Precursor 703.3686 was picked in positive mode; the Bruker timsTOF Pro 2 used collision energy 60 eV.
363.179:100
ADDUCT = [2M+Na]+
NEUTRAL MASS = 340.1899
FORMULA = C19H24N4O2
PRECURSOR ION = C38H48N8NaO4+
FRAGMENTS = 363.179 C19H24N4NaO2+
